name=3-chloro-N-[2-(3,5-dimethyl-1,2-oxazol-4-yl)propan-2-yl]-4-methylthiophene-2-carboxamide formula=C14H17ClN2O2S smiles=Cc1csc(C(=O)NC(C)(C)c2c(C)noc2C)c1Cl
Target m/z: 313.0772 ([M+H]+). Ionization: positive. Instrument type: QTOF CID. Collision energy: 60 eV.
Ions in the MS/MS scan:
158.9672=1.00, 96.0811=0.29, 80.0501=0.18, 81.0575=0.14, 130.9720=0.11, 77.0393=0.11, 94.0652=0.11, 87.0003=0.09, 78.9408=0.05, 79.0552=0.03, 91.0549=0.03, 94.9953=0.03
CCS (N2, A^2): 170.7
